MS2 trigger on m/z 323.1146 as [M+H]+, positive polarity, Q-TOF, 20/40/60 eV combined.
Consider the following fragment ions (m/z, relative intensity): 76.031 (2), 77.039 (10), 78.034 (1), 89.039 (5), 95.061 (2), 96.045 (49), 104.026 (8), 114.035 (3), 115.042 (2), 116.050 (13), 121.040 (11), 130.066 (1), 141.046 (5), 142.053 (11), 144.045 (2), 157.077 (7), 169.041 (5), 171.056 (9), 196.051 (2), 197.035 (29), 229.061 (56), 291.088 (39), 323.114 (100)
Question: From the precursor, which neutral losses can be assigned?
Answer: CH4O (methanol) to 291.088
Question: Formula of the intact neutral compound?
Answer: C17H14N4O3
Question: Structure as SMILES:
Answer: COC(=O)c1cc(C(=O)Nc2ccncc2)n(-c2ccccc2)n1
